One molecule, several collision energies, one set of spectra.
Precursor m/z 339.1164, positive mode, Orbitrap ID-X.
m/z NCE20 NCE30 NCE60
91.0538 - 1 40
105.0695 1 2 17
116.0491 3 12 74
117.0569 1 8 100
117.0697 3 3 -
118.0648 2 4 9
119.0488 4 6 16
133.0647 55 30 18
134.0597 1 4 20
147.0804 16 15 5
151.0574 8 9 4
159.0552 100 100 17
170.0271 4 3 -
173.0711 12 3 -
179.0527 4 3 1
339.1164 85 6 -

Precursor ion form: [M+H]+
MolecularFormula: C19H18N2O2S
SMILES: Cc1ccc(C)c(C(=O)CSc2nnc(-c3ccccc3C)o2)c1
Record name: 1-(2,5-dimethylphenyl)-2-{[5-(2-methylphenyl)-1,3,4-oxadiazol-2-yl]sulfanyl}ethanone
